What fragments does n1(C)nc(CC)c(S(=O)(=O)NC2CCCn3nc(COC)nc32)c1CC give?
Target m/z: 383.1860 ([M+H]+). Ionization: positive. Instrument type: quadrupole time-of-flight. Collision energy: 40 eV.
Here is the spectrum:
- 109.077 (87) (C6H9N2+)
- 134.072 (170) (C7H8N3+)
- 136.088 (631) (C7H10N3+)
- 137.108 (158) (C8H13N2+)
- 151.098 (175) (C7H11N4+)
- 166.098 (491) (C8H12N3O+)
- 201.070 (1000)
- 213.045 (124)
Collision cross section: 189.7
